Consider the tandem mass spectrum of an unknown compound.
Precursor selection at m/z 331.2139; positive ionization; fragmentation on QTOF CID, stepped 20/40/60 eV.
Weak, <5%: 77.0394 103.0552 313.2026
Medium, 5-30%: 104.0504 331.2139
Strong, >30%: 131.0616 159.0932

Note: [M+H]+ assumed; M = 331.2139 - 1.0073 = 330.2066 Da.
10 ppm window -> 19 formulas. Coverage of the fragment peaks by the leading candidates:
C11H26N10S +1.1 ppm, 6%
C9H28FN8O2P +2.8 ppm, 61%
C18H26N4O2 +3.2 ppm, 99%
C13H24F2N8 -7.8 ppm, 6%
C23H26N2 -9.0 ppm, 99%
Coverage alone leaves C18H26N4O2 and C23H26N2 tied. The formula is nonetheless C18H26N4O2 (+3.2 ppm, RDBE 8).
Breaking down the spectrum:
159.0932 C10H11N2+, loss of C8H16N2O2
131.0616 C8H7N2+, loss of C10H20N2O2
104.0504 C7H6N+, loss of C11H21N3O2
77.0394 C6H5+, loss of C12H22N4O2; phenyl
Our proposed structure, CCn1nc(CN2CCCC(O)(CC(=O)NC)C2)c2ccccc21, matches the formula C18H26N4O2.
